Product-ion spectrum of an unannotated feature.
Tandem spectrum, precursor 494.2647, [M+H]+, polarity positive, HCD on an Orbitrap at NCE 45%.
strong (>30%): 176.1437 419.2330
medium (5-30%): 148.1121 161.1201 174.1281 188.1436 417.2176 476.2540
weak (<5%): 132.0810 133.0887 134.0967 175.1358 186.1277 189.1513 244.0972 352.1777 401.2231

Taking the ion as [M+H]+, the neutral mass is 494.2647 - 1.0073 = 493.2574 Da.
Only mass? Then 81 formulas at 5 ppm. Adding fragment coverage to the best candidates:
C26H37F2N3O2S -0.1 ppm, 99%
C28H35N3O5 -0.5 ppm, 100%
C19H37FN7O5P -0.7 ppm, 99%
C23H36ClN7O3 +1.2 ppm, 99%
C22H36N7O4P +1.6 ppm, 99%
Result: C28H35N3O5 (-0.5 ppm, RDBE 13). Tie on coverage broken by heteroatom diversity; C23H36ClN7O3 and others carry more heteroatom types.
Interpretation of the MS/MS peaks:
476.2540 C28H34N3O4+, loss of water (H2O)
419.2330 C26H31N2O3+, loss of C2H5NO2
417.2176 C26H29N2O3+, loss of C2H7NO2
244.0972 C14H14NO3+, loss of C14H22N2O2
188.1436 C13H18N+, loss of C15H18N2O5
176.1437 C12H18N+, loss of C16H18N2O5
175.1358 C12H17N+, loss of C16H19N2O5
174.1281 C12H16N+, loss of C16H20N2O5
148.1121 C10H14N+, loss of C18H22N2O5
What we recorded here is Paraherquamide, with formula C28H35N3O5 and SMILES CN1C(=O)C23CC4C1(CN2CCC3(C)O)CC1(C(=O)Nc2c1ccc1c2OC=CC(C)(C)O1)C4(C)C.
Identify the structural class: Azaspirodecane derivatives
